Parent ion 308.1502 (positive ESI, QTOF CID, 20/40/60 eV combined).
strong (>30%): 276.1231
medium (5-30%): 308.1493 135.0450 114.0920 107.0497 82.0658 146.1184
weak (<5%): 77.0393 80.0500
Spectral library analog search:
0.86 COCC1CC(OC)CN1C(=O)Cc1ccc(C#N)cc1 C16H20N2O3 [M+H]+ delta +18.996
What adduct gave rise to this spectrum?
[M+H]+
Theoretical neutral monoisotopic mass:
307.1420
Assigned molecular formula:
C16H21NO5
2D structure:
COCC1CC(OC)CN1C(=O)Cc1ccc(C(=O)O)cc1
